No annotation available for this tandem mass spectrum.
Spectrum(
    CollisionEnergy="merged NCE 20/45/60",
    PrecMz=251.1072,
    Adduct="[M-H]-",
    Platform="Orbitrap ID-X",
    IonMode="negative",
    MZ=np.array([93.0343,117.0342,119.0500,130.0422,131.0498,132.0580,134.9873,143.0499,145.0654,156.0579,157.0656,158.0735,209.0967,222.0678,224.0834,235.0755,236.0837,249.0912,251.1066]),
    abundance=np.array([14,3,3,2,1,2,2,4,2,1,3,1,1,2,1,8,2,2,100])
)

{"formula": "C17H16O2", "smiles": "C=CC(C=Cc1ccc(O)cc1)c1ccc(O)cc1", "name": "(-)-nyasol"}
